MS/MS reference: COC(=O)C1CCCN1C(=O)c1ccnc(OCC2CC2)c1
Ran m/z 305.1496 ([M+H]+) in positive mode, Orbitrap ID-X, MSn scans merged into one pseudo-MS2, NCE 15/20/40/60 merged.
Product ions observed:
41.0386	3	C3H5+
55.0541	14	C4H7+
56.0494	10	C3H6N+
66.0337	4	C4H4N+
67.0178	10	C4H3O+
70.0286	2	C3H4NO+
94.0286	39	C5H4NO+
95.0364	3	C5H5NO+
122.0234	100	C6H4NO2+
176.0705	27	C10H10NO2+
191.0815	79	C10H11N2O2+
219.0766	2	C11H11N2O3+
245.1287	14	C14H17N2O2+
251.1028	55	C12H15N2O4+
305.1500	27	C16H21N2O4+
